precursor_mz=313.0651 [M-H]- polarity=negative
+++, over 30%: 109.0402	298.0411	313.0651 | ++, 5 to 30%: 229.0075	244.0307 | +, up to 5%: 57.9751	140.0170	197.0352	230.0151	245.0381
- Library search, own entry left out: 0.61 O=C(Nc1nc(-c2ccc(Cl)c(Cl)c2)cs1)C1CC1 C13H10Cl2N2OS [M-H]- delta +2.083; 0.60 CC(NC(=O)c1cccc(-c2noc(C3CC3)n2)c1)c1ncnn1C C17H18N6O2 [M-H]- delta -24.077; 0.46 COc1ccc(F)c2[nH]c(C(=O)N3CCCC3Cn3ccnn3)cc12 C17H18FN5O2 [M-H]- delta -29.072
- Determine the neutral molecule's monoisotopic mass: 314.0725
- Possible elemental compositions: C8H15F5N2O3S (+0.1 ppm), C16H14N2O3S (-0.4 ppm), C19H10F4 (+1.6 ppm), C16H11F5O (-2.0 ppm), C17H7FN6 (+2.4 ppm); 36 CHNOPSFCl formulas within 5 ppm
- Write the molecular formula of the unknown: C16H14N2O3S
- Any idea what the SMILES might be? COc1ccc2oc(-c3csc(NC(=O)C4CC4)n3)cc2c1
- Instrument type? Orbitrap ID-X
- Collision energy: merged NCE 20/45/60
